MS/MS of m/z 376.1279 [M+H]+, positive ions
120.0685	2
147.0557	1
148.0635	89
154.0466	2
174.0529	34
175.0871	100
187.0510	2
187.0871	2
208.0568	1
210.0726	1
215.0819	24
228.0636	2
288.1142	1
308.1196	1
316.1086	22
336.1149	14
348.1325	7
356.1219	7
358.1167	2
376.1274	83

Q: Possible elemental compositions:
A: C13H22Cl2F3N5 (+0.5 ppm), C12H25NO10S (+1.9 ppm), C19H16F3N3O2 (+3.1 ppm), C16H17N5O6 (+7.3 ppm), C12H24Cl2FN5O3 (-9.1 ppm); 106 CHNOPSFCl formulas within 10 ppm
Q: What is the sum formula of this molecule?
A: C19H16F3N3O2
Q: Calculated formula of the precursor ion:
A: C19H17F3N3O2+
Q: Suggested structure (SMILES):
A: O=C1Cc2cc(NC3CCN(c4ccccc4C(F)(F)F)C3=O)ccc2N1
Q: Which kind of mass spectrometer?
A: Bruker timsTOF Pro 2
Q: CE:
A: 20 eV
Q: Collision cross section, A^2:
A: 187.6
